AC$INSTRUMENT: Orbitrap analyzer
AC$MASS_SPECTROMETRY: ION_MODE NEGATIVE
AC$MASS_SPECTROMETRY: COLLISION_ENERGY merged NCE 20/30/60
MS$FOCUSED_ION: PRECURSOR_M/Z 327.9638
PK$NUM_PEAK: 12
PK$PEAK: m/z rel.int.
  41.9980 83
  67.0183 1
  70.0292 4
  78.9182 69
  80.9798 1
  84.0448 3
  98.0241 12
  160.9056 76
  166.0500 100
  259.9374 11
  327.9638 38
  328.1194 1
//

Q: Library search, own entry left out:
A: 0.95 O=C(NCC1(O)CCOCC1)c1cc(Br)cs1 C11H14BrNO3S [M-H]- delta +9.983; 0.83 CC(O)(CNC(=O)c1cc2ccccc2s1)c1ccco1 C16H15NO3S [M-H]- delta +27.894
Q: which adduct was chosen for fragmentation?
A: [M-H]-
Q: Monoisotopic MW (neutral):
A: 328.9721
Q: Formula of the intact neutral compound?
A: C12H12BrNO3S
Q: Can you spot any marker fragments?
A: 78.9182 = bromide; 41.9980 = cyanate
Q: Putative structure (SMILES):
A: CC(O)(CNC(=O)c1cc(Br)cs1)c1ccco1
